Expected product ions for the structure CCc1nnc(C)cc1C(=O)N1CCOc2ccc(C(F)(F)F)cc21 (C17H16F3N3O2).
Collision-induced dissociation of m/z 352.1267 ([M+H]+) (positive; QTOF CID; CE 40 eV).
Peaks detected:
#mass/charge	rel. int.	ion
352.1273	15	C17H17F3N3O2+
332.1207	5	C17H16F2N3O2+
303.0812	13	C15H11F2N3O2+
302.0741	10	C15H10F2N3O2+
262.0552	10
253.0905	5
247.0320	2
234.0604	5
226.0869	3
212.0711	5
151.0869	12	C8H11N2O+
149.0713	38	C8H9N2O+
122.0840	100	C7H10N2+
121.0763	86	C7H9N2+
107.0607	3	C6H7N2+
94.0531	5	C5H6N2+
93.0704	7	C7H9+
91.0548	9
80.0501	3
77.0392	14
